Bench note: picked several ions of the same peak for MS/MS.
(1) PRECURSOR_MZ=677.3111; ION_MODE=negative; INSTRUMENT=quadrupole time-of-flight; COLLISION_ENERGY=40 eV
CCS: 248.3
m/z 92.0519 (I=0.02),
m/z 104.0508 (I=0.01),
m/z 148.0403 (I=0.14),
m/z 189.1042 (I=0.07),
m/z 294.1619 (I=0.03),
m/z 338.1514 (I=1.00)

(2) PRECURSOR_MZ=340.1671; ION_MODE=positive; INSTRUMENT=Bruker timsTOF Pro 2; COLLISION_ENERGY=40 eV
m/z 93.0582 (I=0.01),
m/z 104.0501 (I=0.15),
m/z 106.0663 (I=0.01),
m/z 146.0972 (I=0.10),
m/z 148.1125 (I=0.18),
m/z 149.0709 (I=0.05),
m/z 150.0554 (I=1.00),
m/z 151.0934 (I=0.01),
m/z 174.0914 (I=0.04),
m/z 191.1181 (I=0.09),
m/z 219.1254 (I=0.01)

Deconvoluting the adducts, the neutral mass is 339.1592 from 677.3111 as [2M-H]-, 339.1598 from 340.1671 as [M+H]+.
Q: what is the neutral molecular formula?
C19H21N3O3
Which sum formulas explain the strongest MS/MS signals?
from the [2M-H]- precursor, 338.1514 C19H20N3O3-, 294.1619 C18H20N3O-, 189.1042 C11H13N2O-, 148.0403 C8H6NO2-
Canonical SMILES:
O=C(NC(Cc1ccncc1)C(=O)O)c1cccc(N2CCCC2)c1
